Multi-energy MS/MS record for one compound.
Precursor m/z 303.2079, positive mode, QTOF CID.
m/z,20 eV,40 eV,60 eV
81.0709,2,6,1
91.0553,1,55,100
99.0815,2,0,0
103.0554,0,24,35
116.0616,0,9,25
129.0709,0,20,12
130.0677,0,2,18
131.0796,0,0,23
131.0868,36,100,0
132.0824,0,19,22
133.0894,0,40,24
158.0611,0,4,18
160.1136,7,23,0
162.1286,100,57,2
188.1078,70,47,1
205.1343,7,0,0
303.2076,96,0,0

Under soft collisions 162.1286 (C11H16N+) leads; under hard collisions 91.0553 (C7H7+) leads.
1. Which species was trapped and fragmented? [M+H]+
2. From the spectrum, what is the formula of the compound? C18H26N2O2
3. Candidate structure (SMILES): CN(CC1(c2ccccc2)CC1)C(=O)NC1CCCOCC1
4. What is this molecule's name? 3-methyl-1-(oxepan-4-yl)-3-[(1-phenylcyclopropyl)methyl]urea
